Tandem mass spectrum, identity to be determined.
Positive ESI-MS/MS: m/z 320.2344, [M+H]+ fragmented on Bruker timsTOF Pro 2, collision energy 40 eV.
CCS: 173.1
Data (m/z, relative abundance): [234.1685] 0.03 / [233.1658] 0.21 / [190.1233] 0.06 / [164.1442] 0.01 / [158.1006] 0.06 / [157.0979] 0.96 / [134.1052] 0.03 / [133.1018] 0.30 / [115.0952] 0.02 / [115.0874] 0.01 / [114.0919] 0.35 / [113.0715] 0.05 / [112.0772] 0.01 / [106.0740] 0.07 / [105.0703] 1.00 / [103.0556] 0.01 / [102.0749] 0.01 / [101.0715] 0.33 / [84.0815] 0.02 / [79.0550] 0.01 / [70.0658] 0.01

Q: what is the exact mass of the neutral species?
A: 319.2260
Q: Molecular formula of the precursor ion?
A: C18H30N3O2+
Q: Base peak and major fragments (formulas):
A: 233.1658 C14H21N2O+; 190.1233 C12H16NO+; 157.0979 C7H13N2O2+; 133.1018 C10H13+; 114.0919 C6H12NO+; 113.0715 C5H9N2O+; 105.0703 C8H9+; 101.0715 C4H9N2O+
Q: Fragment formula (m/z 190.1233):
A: C12H16NO+
Q: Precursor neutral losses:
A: C4H9NO (morpholine) to 233.1658
Q: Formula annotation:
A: C18H29N3O2
Q: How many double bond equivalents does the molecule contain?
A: 6
Q: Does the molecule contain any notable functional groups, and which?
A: tertiary amine; urea; benzene ring; morpholine
Q: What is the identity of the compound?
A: 3-methyl-3-[1-(4-methylphenyl)propan-2-yl]-1-[2-(morpholin-4-yl)ethyl]urea
Q: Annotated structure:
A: Cc1ccc(CC(C)N(C)C(=O)NCCN2CCOCC2)cc1
